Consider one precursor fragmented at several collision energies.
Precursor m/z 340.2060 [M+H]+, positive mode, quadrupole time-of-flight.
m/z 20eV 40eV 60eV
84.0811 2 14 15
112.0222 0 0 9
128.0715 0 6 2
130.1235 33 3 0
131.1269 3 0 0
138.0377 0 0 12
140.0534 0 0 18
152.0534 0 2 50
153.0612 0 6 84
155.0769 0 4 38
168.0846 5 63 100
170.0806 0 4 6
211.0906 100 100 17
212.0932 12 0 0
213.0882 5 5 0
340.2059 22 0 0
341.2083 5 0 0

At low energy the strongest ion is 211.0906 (C10H15N2OS+), but at high energy 168.0846 (C9H14NS+) outgrows it.
1. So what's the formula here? C17H29N3O2S
2. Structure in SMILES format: CCOC1CCN(C(=O)NCCc2nc(C(C)(C)C)cs2)CC1
